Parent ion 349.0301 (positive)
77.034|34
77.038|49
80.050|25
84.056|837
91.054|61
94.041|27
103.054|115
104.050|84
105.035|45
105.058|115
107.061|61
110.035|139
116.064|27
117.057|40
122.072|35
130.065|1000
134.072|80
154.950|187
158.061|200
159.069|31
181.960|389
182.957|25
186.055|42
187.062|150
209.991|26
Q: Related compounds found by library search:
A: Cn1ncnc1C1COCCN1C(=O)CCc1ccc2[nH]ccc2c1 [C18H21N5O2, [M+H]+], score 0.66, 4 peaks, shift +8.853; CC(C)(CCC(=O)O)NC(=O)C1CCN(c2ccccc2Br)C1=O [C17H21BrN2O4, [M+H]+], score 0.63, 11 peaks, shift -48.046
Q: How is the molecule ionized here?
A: [M+H]+
Q: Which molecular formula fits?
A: C14H13BrN4O2
Q: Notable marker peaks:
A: 77.038 = phenyl
Q: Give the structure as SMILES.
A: C1(C(=O)Nc2cc[nH]n2)CCN(c2ccccc2Br)C1=O
Q: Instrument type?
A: Bruker timsTOF Pro 2
Q: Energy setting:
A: 60 eV
Q: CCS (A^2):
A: 171.7
